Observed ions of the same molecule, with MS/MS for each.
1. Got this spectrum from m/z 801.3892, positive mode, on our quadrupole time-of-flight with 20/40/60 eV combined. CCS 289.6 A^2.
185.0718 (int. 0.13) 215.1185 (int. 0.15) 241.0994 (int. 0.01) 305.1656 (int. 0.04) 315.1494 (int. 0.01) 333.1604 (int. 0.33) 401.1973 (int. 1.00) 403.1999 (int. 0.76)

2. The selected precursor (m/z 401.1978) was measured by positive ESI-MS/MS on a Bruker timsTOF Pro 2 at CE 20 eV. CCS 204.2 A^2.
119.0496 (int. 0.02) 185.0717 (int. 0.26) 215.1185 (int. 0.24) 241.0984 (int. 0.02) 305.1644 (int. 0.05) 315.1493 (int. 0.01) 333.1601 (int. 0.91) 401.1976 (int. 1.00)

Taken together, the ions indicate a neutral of 400.1910 from 801.3892 as [2M+H]+; 400.1905 from 401.1978 as [M+H]+.
Question: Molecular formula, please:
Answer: C24H24N4O2
Question: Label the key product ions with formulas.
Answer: from the [M+H]+ precursor, 333.1601 C21H21N2O2+; 305.1644 C20H21N2O+; 215.1185 C13H15N2O+; 185.0717 C11H9N2O+
Question: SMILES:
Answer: Cc1cccc2nc(C3CCN(C(=O)c4ccc(Cn5cccn5)cc4)CC3)oc12
Question: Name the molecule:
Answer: 7-methyl-2-(1-{4-[(1H-pyrazol-1-yl)methyl]benzoyl}piperidin-4-yl)-1,3-benzoxazole
